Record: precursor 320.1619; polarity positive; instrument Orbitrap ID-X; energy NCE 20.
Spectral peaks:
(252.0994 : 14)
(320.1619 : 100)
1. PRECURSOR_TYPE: [M+H]+
2. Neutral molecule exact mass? 319.1545
3. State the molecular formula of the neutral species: C17H17N7
4. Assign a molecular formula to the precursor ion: C17H18N7+
5. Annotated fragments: 252.0994 C12H10N7+
6. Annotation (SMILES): Nc1ncnc2c1c(-c1cnc3[nH]ccc3c1)nn2C1CCCC1
